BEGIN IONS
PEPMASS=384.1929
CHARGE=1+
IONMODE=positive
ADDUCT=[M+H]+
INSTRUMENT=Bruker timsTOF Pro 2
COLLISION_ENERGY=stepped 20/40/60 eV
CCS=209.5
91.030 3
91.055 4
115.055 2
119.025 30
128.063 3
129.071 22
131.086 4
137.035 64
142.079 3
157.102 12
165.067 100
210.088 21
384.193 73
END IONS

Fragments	210.088 C9H12N3O3+; 165.067 C8H9N2O2+; 157.102 C12H13+; 137.035 C6H5N2O2+; 131.086 C10H11+; 129.071 C10H9+; 119.025 C6H3N2O+; 91.055 C7H7+
Diagnostic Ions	91.055 = benzyl/tropylium
Formula	C21H25N3O4
Rdbe	11
Smiles	CCn1cc(NC(=O)C(=O)NC(CC2CCOC2)c2ccccc2)ccc1=O
Name	N-(1-ethyl-6-oxo-1,6-dihydropyridin-3-yl)-N'-[2-(oxolan-3-yl)-1-phenylethyl]ethanediamide
